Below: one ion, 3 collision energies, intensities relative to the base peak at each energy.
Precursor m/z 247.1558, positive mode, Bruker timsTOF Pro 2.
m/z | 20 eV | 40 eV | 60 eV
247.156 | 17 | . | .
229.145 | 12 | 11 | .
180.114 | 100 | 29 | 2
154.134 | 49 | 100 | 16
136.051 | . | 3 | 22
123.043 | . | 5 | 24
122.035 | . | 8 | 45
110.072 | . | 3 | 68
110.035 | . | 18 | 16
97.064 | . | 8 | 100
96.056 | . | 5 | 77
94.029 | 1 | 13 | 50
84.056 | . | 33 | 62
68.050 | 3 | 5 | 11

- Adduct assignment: [M+H]+
- Fragment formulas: 229.145 C13H17N4+, 180.114 C9H14N3O+, 154.134 C8H16N3+, 136.051 C6H6N3O+, 123.043 C5H5N3O+, 122.035 C5H4N3O+, 110.072 C5H8N3+, 110.035 C4H4N3O+
- Molecular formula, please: C13H18N4O
- Give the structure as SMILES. CC(C)CCc1cc(NC(=O)c2ccc[nH]2)[nH]n1
